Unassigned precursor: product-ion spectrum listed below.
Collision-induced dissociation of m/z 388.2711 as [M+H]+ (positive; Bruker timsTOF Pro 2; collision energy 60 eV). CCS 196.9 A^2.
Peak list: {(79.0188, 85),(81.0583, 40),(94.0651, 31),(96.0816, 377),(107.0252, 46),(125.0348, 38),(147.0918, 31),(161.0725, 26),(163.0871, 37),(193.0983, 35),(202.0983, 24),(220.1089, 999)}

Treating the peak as [M+H]+ leaves a neutral of 388.2711 - 1.0073 = 387.2638 Da.
20 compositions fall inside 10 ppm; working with C21H33N5O2 (+1.0 ppm; RDBE 8).
Working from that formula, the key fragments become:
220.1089 C11H14N3O2+, loss of C10H20N2
107.0252 C5H3N2O+, loss of C16H31N3O
96.0816 C6H10N+, loss of C15H24N4O2
81.0583 C5H7N+, loss of C16H27N4O2
79.0188 C5H3O+, loss of C16H31N5O
Result: 2'-{[3,4'-bipiperidine]-1'-carbonyl}-4',7'-dihydrospiro[piperidine-4,6'-pyrazolo[3,2-c][1,4]oxazine] | C21H33N5O2 | O=C(c1cc2n(n1)CC1(CCNCC1)OC2)N1CCC(C2CCCNC2)CC1
